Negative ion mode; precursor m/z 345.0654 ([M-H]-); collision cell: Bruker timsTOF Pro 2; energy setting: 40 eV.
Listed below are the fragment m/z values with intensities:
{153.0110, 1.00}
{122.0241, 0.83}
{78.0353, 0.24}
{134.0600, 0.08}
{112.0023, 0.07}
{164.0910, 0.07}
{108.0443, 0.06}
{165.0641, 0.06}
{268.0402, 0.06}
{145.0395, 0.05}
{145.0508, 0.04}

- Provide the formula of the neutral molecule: C17H15ClN2O4
- Structural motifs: carboxylic acid, amide, benzene ring, pyridine, morpholine, aryl chloride
- Deduced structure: O=C(O)c1ccc(C(=O)N2CCOC(c3ccc(Cl)cc3)C2)cn1
